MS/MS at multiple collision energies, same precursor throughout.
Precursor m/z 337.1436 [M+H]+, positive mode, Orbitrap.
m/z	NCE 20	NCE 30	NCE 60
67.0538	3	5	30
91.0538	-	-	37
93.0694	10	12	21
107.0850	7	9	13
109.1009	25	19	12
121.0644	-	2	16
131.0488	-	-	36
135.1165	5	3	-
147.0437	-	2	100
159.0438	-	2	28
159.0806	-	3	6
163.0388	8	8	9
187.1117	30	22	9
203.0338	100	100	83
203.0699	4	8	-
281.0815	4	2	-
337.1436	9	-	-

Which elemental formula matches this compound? C21H20O4. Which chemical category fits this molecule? Phenylpropanoids and polyketides / Coumarins and derivatives. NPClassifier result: Shikimates and Phenylpropanoids / Coumarins / Furocoumarins. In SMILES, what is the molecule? O(CC=C(C)CC=CC(=C)C)c1c2ccoc2cc2oc(=O)ccc12. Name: Anhydronotoptol.
